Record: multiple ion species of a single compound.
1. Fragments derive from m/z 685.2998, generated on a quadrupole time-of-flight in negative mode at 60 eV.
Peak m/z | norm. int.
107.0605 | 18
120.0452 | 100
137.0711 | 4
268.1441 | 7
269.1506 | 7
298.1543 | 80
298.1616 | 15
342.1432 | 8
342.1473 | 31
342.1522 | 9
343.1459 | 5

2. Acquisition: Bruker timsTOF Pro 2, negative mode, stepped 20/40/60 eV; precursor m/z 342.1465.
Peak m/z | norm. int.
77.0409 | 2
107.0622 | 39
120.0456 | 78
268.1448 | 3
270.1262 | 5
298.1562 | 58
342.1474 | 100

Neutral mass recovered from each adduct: 343.1535 from 685.2998 as [2M-H]-; 343.1538 from 342.1465 as [M-H]-.
formula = C18H21N3O4
fragments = from the [2M-H]- precursor, 342.1473 C18H20N3O4-, 298.1543 C17H20N3O2-, 268.1441 C16H18N3O-, 120.0452 C7H6NO-, 107.0605 C6H7N2-
smiles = CCn1nccc1C1OCCC1CNC(=O)c1cccc(C(=O)O)c1
